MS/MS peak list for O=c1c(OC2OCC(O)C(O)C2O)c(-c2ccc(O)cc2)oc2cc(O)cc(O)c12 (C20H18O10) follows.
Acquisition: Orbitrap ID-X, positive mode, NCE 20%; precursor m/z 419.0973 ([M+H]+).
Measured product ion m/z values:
57.033:0.03 / 73.028:0.11 / 287.055:1.00
